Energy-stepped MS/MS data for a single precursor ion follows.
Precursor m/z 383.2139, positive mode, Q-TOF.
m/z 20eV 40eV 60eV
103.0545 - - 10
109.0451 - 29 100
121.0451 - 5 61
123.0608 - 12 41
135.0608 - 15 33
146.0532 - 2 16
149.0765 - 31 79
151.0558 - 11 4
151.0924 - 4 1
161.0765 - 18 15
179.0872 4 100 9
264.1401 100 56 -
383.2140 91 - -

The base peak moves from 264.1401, C15H19FNO2+, at the lowest energy to 109.0451, C7H6F+, at the highest.
Adduct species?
[M+H]+
Which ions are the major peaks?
264.1401 C15H19FNO2+, 179.0872 C11H12FO+, 161.0765 C11H10F+, 151.0558 C9H8FO+, 149.0765 C10H10F+, 146.0532 C10H7F+, 135.0608 C9H8F+, 123.0608 C8H8F+
Composition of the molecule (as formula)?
C23H27FN2O2
Best-matching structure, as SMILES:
CC(CNC(=O)C1(c2ccc(F)cc2)CCOCC1)N1CCc2ccccc21
What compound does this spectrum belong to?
N-[2-(2,3-dihydro-1H-indol-1-yl)propyl]-4-(4-fluorophenyl)oxane-4-carboxamide
